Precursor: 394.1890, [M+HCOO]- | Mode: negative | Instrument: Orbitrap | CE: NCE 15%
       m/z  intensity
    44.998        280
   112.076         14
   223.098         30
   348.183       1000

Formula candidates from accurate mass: C20H23N5O (+1.5 ppm), C16H28FNO6 (+2.1 ppm), C20H31NS2 (+2.9 ppm), C18H28N3O2P (-3.2 ppm); 14 CHNOPSFCl formulas within 5 ppm
What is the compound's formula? C20H23N5O
Which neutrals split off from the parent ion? CH2O2 (formic acid from the adduct) to 348.183
What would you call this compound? N-(CYCLOPROPYLMETHYL)-3-{[2-(4-METHYLPHENYL)IMIDAZO[1,2-A]PYRAZIN-3-YL]AMINO}PROPANAMIDE
Output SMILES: Cc1ccc(-c2nc3cnccn3c2NCCC(=O)NCC2CC2)cc1
